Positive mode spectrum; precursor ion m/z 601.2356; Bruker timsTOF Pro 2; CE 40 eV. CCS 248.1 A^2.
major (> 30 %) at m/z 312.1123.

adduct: [2M+Na]+
formula: C15H16FN3O2
precursor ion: C30H32F2N6NaO4+
fragments: 312.1123 C15H16FN3NaO2+
